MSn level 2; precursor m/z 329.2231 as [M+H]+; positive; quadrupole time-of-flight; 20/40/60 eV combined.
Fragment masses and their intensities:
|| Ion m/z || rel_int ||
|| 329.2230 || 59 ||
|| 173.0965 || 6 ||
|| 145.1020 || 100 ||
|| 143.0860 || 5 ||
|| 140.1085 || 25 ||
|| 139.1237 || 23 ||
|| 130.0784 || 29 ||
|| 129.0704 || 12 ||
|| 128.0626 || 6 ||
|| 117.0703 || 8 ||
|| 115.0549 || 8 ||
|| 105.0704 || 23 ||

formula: C20H28N2O2
smiles: C1CC(=O)N(CC(C)CNC(=O)C2(c3cc(C)cc(C)c3)CC2)C1
name: 1-(3,5-dimethylphenyl)-N-[2-methyl-3-(2-oxopyrrolidin-1-yl)propyl]cyclopropane-1-carboxamide
